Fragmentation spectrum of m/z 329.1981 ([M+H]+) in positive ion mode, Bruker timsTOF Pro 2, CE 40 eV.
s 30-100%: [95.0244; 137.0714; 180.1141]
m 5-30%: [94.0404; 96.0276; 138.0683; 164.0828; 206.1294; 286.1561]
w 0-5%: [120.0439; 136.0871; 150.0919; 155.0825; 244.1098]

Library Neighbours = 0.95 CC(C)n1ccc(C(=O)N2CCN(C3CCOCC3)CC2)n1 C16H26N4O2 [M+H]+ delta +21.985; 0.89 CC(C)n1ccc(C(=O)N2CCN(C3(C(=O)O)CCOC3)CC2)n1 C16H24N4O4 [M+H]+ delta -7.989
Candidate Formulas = C10H26ClFN8O (+1.9 ppm), C18H24N4O2 (+2.7 ppm), C14H29FO7 (+3.3 ppm), C15H28ClF3N2 (+4.6 ppm), C11H29N4O5P (+10.0 ppm); 29 CHNOPSFCl formulas within 10 ppm
Formula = C18H24N4O2
Smiles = COc1ccccc1N1CCN(C(=O)c2cn(C(C)C)cn2)CC1
